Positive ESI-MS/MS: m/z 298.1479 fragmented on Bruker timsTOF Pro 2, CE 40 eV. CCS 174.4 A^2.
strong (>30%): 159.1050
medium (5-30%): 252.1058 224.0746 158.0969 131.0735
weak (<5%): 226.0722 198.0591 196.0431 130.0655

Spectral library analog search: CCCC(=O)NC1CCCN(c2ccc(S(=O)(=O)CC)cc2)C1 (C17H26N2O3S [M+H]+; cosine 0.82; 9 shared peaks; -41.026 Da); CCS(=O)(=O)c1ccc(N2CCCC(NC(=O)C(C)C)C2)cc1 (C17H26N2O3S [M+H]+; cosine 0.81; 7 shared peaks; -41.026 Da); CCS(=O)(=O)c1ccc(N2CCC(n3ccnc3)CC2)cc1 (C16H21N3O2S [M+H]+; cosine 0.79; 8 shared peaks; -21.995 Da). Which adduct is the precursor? [M+H]+. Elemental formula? C15H23NO3S. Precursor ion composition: C15H24NO3S+. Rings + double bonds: 5. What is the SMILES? O=S(=O)(CC)c1ccc(N2CCCC(OCC)C2)cc1.
